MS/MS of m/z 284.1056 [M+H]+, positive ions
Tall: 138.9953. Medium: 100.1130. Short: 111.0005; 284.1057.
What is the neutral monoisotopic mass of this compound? 283.0975
Determine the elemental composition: C14H18ClNO3
Formula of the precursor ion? C14H19ClNO3+
Label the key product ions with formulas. 138.9953 C7H4ClO+, 111.0005 C6H4Cl+, 100.1130 C6H14N+
Unsaturation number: 6
Report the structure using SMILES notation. CC(C)(C)CN(CC(=O)O)C(=O)c1cccc(Cl)c1
MS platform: Bruker timsTOF Pro 2
Collision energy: 20 eV
CCS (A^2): 164.2
